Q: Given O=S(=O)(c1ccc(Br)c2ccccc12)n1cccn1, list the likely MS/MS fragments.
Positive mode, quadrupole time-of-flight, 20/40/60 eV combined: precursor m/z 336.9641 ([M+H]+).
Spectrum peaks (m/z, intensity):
mz        Abund %
268.928   25
232.972   9
220.960   13
204.965   56
192.966   8
126.047   100
CCS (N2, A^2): 159.8
